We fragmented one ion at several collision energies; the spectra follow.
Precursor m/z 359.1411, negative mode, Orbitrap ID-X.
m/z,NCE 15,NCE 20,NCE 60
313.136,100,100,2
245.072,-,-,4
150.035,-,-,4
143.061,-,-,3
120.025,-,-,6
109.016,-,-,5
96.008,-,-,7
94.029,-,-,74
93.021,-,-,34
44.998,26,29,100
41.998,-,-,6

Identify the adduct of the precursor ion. [M+HCOO]-
Assign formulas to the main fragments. 313.136 C18H18FN2O2-; 94.029 C5H4NO-; 93.021 C5H3NO-
Chemical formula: C18H19FN2O2
Any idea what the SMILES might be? O=C(NCc1ccc(F)cc1)c1ccnc(OC2CCCC2)c1
Proper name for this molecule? 2-(cyclopentyloxy)-N-(4-fluorobenzyl)isonicotinamide
